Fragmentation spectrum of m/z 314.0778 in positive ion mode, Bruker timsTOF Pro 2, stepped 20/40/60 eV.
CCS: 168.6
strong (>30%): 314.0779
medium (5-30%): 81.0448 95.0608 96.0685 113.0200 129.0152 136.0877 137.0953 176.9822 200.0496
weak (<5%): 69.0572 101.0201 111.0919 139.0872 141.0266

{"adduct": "[M+H]+", "neutral_mass": "313.0697", "precursor_ion": "C13H14F2N3O2S+", "fragments": "176.9822 C6H3F2O2S+; 113.0200 C6H3F2+; 95.0608 C5H7N2+", "formula": "C13H13F2N3O2S", "rdbe": "8", "groups": "aniline nitrogen, sulfonamide, benzene ring, pyrimidine, aryl fluoride", "smiles": "CCc1cc(NS(=O)(=O)c2ccc(F)cc2F)nc(C)n1"}
